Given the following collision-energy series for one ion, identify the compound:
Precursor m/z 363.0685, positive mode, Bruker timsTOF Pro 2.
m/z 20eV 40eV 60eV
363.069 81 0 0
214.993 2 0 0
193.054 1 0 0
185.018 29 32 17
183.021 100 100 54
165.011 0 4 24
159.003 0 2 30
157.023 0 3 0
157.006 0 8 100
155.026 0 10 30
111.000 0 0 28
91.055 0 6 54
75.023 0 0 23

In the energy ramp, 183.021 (C9H8ClO2+) starts as the base peak and 157.006 (C7H6ClO2+) ends as it.
adduct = [M+H]+
fragments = 183.021 C9H8ClO2+; 165.011 C9H6ClO+; 157.006 C7H6ClO2+; 155.026 C8H8ClO+; 111.000 C6H4Cl+; 91.055 C7H7+; 75.023 C6H3+
formula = C16H15ClN4O2S
smiles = Cc1cc(C)n2nc(SCc3cc(Cl)c4c(c3)OCCO4)nc2n1
